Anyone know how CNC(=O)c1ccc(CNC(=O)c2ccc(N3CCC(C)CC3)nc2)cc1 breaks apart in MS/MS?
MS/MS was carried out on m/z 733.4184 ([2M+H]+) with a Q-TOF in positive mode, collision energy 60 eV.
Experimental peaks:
• 148.0763 -> 0.03
• 203.1188 -> 0.10
• 336.1716 -> 0.44
• 367.2143 -> 1.00
Collision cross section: 268.7
